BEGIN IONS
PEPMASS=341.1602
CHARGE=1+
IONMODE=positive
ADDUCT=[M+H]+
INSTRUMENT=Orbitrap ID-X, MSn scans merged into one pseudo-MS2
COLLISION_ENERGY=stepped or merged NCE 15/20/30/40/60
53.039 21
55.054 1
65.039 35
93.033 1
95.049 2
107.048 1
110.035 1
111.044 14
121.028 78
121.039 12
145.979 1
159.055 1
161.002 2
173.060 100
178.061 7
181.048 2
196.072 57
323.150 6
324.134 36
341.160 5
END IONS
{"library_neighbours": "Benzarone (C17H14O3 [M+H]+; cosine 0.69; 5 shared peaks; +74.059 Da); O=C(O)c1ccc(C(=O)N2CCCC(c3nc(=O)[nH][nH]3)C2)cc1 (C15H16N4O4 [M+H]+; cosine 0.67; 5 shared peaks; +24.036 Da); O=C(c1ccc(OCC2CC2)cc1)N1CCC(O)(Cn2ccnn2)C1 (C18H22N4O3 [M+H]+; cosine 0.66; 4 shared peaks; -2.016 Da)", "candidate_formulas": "C16H22F2N4S (-1.2 ppm), C18H20N4O3 (-1.8 ppm), C13H29ClN4S2 (+2.1 ppm), C9H22FN8O3P (-2.1 ppm); 27 CHNOPSFCl formulas within 5 ppm", "formula": "C18H20N4O3", "fragments": "324.134 C18H18N3O3+; 323.150 C18H19N4O2+; 178.061 C8H8N3O2+; 173.060 C11H9O2+; 121.039 C6H5N2O+; 121.028 C7H5O2+; 65.039 C5H5+; 53.039 C4H5+", "neutral_losses": "H3N (ammonia) to 324.134; H2O (water) to 323.150", "smiles": "C(N)(=O)c1n[nH]c(C(C)C)c1NC(=O)c1ccc(OCCC#C)cc1"}
